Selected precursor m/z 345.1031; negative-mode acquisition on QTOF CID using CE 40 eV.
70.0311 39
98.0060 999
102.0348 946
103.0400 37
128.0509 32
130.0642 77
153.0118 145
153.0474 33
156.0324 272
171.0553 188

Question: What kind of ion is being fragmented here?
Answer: [M+HCOO]-
Question: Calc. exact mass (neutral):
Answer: 300.1045
Question: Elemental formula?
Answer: C15H16N4OS
Question: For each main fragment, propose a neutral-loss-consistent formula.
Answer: 153.0474 C10H5N2-, 153.0118 C6H5N2OS-, 102.0348 C7H4N-, 98.0060 C4H4NS-, 70.0311 C3H4NO-
Question: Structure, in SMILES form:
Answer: N(C(=O)NCc1nc(C)cs1)C(C)c1ccc(C#N)cc1
